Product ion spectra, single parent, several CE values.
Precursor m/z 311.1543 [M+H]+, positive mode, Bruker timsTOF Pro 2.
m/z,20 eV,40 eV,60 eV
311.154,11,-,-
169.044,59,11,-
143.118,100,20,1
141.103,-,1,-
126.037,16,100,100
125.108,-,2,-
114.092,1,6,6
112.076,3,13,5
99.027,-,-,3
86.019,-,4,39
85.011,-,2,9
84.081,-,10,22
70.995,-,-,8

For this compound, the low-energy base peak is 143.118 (C7H15N2O+) and the high-energy base peak is 126.037 (C6H8NS+).
fragments: 169.044 C7H9N2OS+; 143.118 C7H15N2O+; 126.037 C6H8NS+; 112.076 C6H10NO+; 84.081 C5H10N+
formula: C14H22N4O2S
smiles: CNC(=O)C1CCCN(C(=O)NCc2nc(C)c(C)s2)C1
